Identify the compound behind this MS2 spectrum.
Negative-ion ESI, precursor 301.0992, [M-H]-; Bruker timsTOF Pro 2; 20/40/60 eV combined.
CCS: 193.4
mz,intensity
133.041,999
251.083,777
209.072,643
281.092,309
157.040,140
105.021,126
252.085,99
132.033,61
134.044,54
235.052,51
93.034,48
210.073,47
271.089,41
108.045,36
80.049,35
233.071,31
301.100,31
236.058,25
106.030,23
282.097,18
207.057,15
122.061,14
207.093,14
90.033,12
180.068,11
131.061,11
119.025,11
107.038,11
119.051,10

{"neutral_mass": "302.1067", "precursor_ion": "C16H14FN2O3-", "fragments": "281.092 C16H13N2O3-; 251.083 C15H11N2O2-; 235.052 C14H7N2O2-; 209.072 C13H9N2O-; 157.040 C9H5N2O-; 133.041 C7H5N2O-; 132.033 C7H4N2O-; 105.021 C6H3NO-", "neutral_losses": "FH (hydrogen fluoride) to 281.092", "formula": "C16H15FN2O3", "rdbe": "10", "groups": "amide; benzene ring; pyridine; aryl fluoride", "smiles": "Cn1ccc(C(=O)NC2(c3ccccc3F)COC2)cc1=O"}
